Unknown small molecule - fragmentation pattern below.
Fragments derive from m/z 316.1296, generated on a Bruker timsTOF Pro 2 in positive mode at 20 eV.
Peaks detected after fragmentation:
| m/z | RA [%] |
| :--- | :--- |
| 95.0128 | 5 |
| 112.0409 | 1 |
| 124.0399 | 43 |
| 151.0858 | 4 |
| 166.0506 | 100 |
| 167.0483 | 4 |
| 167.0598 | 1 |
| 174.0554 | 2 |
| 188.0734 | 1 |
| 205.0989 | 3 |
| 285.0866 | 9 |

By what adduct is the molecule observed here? [M+H]+. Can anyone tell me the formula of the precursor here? C16H18N3O4+. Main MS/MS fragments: 285.0866 C15H13N2O4+; 166.0506 C8H8NO3+; 124.0399 C6H6NO2+. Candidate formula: C16H17N3O4. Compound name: 3-{3-[(furan-2-yl)formamido]propanamido}-N-methylbenzamide. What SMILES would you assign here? o1cccc1C(=O)NCCC(=O)Nc1cccc(C(=O)NC)c1.
